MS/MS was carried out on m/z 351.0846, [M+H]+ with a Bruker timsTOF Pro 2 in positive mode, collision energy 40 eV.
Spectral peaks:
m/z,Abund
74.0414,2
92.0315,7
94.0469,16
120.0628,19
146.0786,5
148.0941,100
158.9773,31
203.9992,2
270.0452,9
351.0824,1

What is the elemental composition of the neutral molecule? C15H18Cl2F2N2O. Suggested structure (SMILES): O=C(Cc1ccc(Cl)c(Cl)c1)NC1CCN(CC(F)F)CC1.
